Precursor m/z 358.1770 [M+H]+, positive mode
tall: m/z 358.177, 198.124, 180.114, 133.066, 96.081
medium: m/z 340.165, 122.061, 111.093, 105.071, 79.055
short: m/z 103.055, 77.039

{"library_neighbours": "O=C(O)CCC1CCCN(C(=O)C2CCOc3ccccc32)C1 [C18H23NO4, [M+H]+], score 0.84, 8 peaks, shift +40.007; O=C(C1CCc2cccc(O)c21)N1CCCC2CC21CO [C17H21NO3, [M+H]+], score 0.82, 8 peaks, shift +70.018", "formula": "C19H23N3O4", "rdbe": "10", "smiles": "Cc1noc(CC2(O)CCCN(C(=O)Cc3ccc4c(c3)CCO4)C2)n1", "instrument": "Bruker timsTOF Pro 2", "collision_energy": "20/40/60 eV combined", "ccs": "182.0"}
